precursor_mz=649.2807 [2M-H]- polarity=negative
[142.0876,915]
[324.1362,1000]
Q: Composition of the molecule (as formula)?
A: C15H20FN3O4
Q: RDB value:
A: 7
Q: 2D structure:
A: COc1ccnc(CNC(=O)N2CCC(C)(C(=O)O)CC2)c1F
Q: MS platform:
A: Bruker timsTOF Pro 2
Q: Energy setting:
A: 20/40/60 eV combined
Q: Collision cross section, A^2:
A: 231.8
